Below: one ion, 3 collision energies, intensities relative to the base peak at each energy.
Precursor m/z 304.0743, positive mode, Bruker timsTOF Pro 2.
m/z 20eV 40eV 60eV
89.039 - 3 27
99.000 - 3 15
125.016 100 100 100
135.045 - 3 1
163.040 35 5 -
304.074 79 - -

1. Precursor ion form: [M+H]+
2. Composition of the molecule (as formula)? C16H14ClNO3
3. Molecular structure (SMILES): COC(=O)c1cccc(C(=O)NCc2ccccc2Cl)c1
